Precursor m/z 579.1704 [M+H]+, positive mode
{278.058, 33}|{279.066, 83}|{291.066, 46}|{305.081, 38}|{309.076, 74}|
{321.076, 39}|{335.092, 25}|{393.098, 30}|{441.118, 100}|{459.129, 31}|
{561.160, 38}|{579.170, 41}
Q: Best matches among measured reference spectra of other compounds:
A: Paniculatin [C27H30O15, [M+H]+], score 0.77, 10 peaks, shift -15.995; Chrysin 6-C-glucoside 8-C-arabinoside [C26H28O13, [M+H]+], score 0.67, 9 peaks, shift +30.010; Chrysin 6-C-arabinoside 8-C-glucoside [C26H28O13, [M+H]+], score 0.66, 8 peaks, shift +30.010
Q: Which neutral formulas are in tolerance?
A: C27H30O14 (-0.7 ppm), C33H28ClN4O2P (-1.2 ppm), C21H36Cl2N2O12 (-2.4 ppm), C19H28ClF5N8O3S (+3.0 ppm); 403 CHNOPSFCl formulas within 5 ppm
Q: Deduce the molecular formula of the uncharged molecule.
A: C27H30O14
Q: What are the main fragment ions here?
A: 561.160 C27H29O13+; 441.118 C23H21O9+; 321.076 C19H13O5+; 309.076 C18H13O5+; 305.081 C19H13O4+; 291.066 C18H11O4+; 279.066 C17H11O4+; 278.058 C17H10O4+
Q: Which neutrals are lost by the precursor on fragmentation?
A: H2O (water) to 561.160
Q: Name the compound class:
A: Flavonoids / Flavonoid glycosides
Q: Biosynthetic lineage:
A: Shikimates and Phenylpropanoids; Flavonoids
Q: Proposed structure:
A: O=c1cc(-c2ccccc2)oc2c(C3OC(CO)C(O)C(O)C3O)c(O)c(C3OC(CO)C(O)C(O)C3O)c(O)c12
Q: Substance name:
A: chrisin-6,8-C-glycoside
Q: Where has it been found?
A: Passiflora quadrangularis, Lychnophora ericoides
Q: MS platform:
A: Orbitrap ID-X, MSn scans merged into one pseudo-MS2
Q: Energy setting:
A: merged NCE 15/20/40/60
